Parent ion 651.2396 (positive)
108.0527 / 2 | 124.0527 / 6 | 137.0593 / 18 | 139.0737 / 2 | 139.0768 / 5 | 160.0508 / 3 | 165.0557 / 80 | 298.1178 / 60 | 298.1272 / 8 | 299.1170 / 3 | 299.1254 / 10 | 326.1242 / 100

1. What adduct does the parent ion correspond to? [2M+H]+
2. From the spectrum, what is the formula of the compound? C16H15N5O3
3. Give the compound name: 3,5-dimethoxy-N-[3-(1H-1,2,3,4-tetrazol-5-yl)phenyl]benzamide
4. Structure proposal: COc1cc(OC)cc(C(=O)Nc2cccc(-c3nnn[nH]3)c2)c1
5. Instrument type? Bruker timsTOF Pro 2
6. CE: 20/40/60 eV combined
7. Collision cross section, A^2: 251.1
